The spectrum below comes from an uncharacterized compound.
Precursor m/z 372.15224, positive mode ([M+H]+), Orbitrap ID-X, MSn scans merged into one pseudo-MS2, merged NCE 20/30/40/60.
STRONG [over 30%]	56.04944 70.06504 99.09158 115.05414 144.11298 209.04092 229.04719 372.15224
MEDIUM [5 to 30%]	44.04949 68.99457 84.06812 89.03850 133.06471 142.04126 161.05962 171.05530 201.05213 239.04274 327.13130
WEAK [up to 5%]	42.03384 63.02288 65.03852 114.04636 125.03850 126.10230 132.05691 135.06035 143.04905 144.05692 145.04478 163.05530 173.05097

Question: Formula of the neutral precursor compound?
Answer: C17H20F3N3O3
Question: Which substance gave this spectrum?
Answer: 2-{4-[(1R,2R)-2-[4-(trifluoromethoxy)phenyl]cyclopropanecarbonyl]piperazin-1-yl}acetamide
Question: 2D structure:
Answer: NC(=O)CN1CCN(C(=O)C2CC2c2ccc(OC(F)(F)F)cc2)CC1
